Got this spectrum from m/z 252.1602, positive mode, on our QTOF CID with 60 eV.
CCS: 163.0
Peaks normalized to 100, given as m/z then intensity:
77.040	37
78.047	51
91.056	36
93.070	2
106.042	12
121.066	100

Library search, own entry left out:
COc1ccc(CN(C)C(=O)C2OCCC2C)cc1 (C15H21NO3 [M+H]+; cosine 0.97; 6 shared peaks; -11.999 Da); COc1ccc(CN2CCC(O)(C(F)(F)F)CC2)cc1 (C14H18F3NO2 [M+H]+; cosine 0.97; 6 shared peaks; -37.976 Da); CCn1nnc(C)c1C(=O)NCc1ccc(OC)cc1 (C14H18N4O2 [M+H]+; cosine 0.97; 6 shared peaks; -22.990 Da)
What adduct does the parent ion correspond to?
[M+H]+
Predicted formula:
C14H21NO3
Identify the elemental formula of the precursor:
C14H22NO3+
What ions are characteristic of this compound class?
121.066 = methoxybenzyl, 91.056 = benzyl/tropylium, 77.040 = phenyl
Predicted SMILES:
COc1ccc(CNCC2(O)CCOCC2)cc1
